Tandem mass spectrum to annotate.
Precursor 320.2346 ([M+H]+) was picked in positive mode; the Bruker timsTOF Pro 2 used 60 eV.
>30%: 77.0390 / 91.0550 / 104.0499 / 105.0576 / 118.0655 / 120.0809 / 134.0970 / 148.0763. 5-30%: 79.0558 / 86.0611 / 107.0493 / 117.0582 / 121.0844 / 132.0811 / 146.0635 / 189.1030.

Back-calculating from [M+H]+, 320.2346 - 1.0073 yields a neutral mass of 319.2273 Da.
10 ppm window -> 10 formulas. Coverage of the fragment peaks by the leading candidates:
C18H29N3O2 +4.2 ppm, 98%
C13H30ClN7 +6.9 ppm, 18%
C13H27F2N7 -7.1 ppm, 28%
C23H29N -8.4 ppm, 74%
C11H26FN9O +9.0 ppm, 18%
With C18H29N3O2, the peak at m/z 148.0763 becomes C9H10NO+; with C23H29N it stays unassigned.
Given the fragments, C18H29N3O2 is the most plausible formula (+4.2 ppm; RDBE 6).
The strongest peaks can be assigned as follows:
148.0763 C9H10NO+, loss of C9H20N2O
134.0970 C9H12N+, loss of C9H18N2O2
120.0809 C8H10N+, loss of C10H20N2O2
118.0655 C8H8N+, loss of C10H22N2O2
105.0576 C7H7N+, loss of C11H23N2O2
104.0499 C7H6N+, loss of C11H24N2O2
91.0550 C7H7+, loss of C11H23N3O2
Proposed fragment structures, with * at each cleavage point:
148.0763 *C(=O)c1ccccc1N(C)C
120.0809 *c1ccccc1N(C)C
118.0655 *c1ccccc1N(C)C
All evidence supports C18H29N3O2 with the connectivity c1(C(=O)N(C)CCN2CC(C)OC(C)C2)ccccc1N(C)C.
